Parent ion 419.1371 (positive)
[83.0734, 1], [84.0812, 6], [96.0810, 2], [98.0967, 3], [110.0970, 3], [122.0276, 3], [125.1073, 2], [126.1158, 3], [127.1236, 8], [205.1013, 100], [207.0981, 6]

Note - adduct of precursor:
[M+H]+
Molecular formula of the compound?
C17H21F3N4O3S
Note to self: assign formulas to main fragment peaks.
127.1236 C7H15N2+; 122.0276 C3H8NO2S+; 84.0812 C5H10N+
Common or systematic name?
N-{[1-({3-[3-(trifluoromethyl)phenyl]-1,2,4-oxadiazol-5-yl}methyl)piperidin-2-yl]methyl}methanesulfonamide
Inferred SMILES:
CS(=O)(=O)NCC1CCCCN1Cc1nc(-c2cccc(C(F)(F)F)c2)no1
MS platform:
Bruker timsTOF Pro 2
Collision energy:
40 eV
CCS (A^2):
194.8
